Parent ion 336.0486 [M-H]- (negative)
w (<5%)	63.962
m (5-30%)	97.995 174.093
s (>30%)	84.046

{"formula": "C14H15N3O3S2", "fragments": "174.093 C11H12NO-; 97.995 C3H2N2S-; 84.046 C4H6NO-", "groups": "amide; sulfonamide; benzene ring; thiazole", "smiles": "O=C(NCc1ccc(S(=O)(=O)Nc2nccs2)cc1)C1CC1", "instrument": "Bruker timsTOF Pro 2", "collision_energy": "60 eV", "ccs": "184.1"}
